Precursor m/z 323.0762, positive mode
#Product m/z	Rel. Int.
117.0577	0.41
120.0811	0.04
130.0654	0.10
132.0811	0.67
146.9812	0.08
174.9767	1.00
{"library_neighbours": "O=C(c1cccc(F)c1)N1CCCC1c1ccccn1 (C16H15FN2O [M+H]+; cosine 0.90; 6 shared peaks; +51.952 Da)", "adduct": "[M+H]+", "neutral_mass": "322.0684", "formula": "C16H13ClF2N2O", "name": "2-[1-(2-chloro-4,5-difluorobenzoyl)pyrrolidin-2-yl]pyridine", "smiles": "O=C(c1cc(F)c(F)cc1Cl)N1CCCC1c1ccccn1", "instrument": "Bruker timsTOF Pro 2", "collision_energy": "40 eV", "ccs": "166.1"}
